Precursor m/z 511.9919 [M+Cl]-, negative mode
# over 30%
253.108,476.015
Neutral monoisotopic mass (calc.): 477.0229. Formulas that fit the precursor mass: C12H18Cl2FN7O4S2 (+0.5 ppm), C20H14Cl2FN5O2S (-0.9 ppm), C20H16ClN3O5S2 (+1.1 ppm), C15H11ClF3N7O4S (-1.9 ppm); 216 CHNOPSFCl formulas within 5 ppm. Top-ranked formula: C20H14Cl2FN5O2S. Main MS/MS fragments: 476.015 C20H13Cl2FN5O2S-. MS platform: Orbitrap ID-X. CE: NCE 15.
